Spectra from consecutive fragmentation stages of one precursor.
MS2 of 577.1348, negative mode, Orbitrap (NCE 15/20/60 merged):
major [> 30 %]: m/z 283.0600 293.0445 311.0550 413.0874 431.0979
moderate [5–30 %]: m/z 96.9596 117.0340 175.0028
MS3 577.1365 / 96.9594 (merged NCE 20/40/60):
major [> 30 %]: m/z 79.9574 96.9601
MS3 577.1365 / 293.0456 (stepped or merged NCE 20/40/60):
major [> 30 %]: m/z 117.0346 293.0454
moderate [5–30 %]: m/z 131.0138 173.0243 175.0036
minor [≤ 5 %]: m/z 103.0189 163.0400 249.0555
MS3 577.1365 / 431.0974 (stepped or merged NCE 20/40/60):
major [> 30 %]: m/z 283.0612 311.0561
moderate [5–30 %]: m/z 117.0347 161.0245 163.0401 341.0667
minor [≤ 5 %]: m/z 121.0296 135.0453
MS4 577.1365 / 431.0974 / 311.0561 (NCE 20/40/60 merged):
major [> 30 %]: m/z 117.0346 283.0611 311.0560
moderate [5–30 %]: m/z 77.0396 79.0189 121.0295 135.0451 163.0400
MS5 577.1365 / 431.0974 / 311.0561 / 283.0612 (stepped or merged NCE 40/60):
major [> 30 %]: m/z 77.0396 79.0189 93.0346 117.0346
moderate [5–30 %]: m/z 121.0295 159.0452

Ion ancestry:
C30H25O12-, minus C13H16O7 gives C17H9O5-
C30H25O12-, minus C9H6O2 gives C21H19O10-, minus C4H8O4 gives C17H11O6-, minus CO gives C16H11O5-
ADDUCT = [M-H]-
FORMULA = C30H26O12
CLASS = Phenylpropanoids and polyketides / Flavonoids
NAME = Vitexin 2''-O-p-coumarate
SMILES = O=C(C=Cc1ccc(O)cc1)OC1C(c2c(O)cc(O)c3c(=O)cc(-c4ccc(O)cc4)oc23)OC(CO)C(O)C1O
REPORTED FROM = Trigonella foenum-graecum
